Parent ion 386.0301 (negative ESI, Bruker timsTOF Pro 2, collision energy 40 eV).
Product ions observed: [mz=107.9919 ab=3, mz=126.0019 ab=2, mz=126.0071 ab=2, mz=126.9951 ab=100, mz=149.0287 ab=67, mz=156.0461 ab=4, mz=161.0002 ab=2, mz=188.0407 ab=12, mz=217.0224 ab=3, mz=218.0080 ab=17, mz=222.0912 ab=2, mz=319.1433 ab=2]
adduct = [M-H]-
neutral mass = 387.0366
formula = C16H18ClNO4S2
rdbe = 8
smiles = O=S(=O)(Cc1csc(COc2ccc(Cl)cc2)n1)CC1CCOC1
